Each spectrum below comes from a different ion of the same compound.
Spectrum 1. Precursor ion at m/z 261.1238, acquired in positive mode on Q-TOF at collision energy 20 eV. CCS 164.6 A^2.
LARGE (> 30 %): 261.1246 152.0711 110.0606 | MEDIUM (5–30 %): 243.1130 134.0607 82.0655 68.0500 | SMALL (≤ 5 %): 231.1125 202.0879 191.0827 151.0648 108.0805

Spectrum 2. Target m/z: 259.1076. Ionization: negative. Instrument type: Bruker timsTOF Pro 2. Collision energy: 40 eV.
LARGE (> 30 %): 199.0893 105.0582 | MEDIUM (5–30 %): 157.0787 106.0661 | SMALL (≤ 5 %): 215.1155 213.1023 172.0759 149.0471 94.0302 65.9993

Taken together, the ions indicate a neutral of 260.1165 from 261.1238 as [M+H]+; 260.1149 from 259.1076 as [M-H]-.
MolecularFormula: C14H16N2O3
MS2 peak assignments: from the [M-H]- precursor, 213.1023 C13H13N2O-, 149.0471 C8H7NO2-, 106.0661 C7H8N-, 105.0582 C7H7N-, 94.0302 C5H4NO-
Predicted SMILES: Cc1cc(C(=O)O)ccc1NCc1c(C)noc1C
Proposed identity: 4-{[(3,5-dimethyl-1,2-oxazol-4-yl)methyl]amino}-3-methylbenzoic acid
